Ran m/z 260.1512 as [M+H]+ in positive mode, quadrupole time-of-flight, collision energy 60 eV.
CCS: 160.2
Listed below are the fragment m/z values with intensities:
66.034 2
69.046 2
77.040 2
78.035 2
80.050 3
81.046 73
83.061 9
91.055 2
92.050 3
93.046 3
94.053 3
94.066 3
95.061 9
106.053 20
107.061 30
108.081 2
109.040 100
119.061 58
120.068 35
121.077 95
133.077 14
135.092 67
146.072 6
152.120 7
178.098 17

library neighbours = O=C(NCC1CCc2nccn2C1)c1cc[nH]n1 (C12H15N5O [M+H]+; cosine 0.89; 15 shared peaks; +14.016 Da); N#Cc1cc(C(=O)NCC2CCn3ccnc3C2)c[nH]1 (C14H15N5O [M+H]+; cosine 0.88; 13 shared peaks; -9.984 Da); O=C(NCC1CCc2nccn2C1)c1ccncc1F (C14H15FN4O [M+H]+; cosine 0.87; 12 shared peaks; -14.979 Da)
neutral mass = 259.1433
formula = C13H17N5O
fragments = 121.077 C7H9N2+, 109.040 C5H5N2O+, 81.046 C4H5N2+
smiles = Cc1nc(C(=O)NCC2CCn3ccnc3C2)c[nH]1
